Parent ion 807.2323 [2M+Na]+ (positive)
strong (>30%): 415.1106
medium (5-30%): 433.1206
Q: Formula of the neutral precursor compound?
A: C19H21FN2O4S
Q: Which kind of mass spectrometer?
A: Bruker timsTOF Pro 2
Q: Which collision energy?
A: 40 eV
Q: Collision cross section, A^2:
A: 286.1
